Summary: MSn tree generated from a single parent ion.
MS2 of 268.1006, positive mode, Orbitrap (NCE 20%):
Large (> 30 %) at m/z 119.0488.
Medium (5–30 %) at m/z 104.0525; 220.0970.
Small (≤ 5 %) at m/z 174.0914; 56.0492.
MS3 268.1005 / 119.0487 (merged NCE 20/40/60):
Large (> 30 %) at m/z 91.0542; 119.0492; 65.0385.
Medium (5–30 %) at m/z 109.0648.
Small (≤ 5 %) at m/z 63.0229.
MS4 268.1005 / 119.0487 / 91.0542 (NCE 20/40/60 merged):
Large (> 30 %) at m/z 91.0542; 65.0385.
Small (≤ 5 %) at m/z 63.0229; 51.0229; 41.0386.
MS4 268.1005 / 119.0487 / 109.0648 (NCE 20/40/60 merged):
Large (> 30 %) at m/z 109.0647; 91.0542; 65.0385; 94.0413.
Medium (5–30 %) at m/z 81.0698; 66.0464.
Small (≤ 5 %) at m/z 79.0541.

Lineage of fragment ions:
C13H18NO3S+, minus C5H11NO2S gives C8H7O+, minus CO gives C7H7+
{"adduct": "[M+H]+", "formula": "C13H17NO3S", "smiles": "CSCCC(NC(=O)c1ccc(C)cc1)C(=O)O", "name": "methyl-N-(4-methylbenzoyl)homocysteine"}
